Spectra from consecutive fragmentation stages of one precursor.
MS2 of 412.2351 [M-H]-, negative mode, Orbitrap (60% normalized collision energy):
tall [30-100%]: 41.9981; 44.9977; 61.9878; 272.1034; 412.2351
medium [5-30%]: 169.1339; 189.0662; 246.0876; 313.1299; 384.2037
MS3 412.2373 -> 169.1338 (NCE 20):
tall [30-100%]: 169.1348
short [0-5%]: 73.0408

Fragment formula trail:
C22H30N5O3- -(C13H13N3O2)-> C9H17N2O-
- Formula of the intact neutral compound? C22H31N5O3
- SMILES: CCn1c(=O)[nH]c2cc(C(=O)N(C)C3CCN(C4CCN(C)CC4)C3)ccc2c1=O
